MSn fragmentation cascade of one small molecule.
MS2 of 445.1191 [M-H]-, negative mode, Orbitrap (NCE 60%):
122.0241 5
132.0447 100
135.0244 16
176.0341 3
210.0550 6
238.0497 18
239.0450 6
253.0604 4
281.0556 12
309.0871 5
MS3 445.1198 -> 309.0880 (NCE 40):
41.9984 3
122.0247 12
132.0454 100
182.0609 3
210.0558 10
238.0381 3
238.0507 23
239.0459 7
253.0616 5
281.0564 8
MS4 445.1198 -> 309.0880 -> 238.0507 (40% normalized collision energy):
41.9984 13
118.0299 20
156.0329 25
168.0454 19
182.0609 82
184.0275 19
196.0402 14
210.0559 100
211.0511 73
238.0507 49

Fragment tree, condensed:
C25H18FN2O5- -(C8H5FO)-> C17H13N2O4- -(C3H5NO)-> C14H8NO3-
- From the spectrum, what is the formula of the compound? C25H19FN2O5
- Which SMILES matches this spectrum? O=C(Cc1ccc(F)cc1)Nc1c(C(=O)Nc2ccc3c(c2)OCCO3)oc2ccccc12
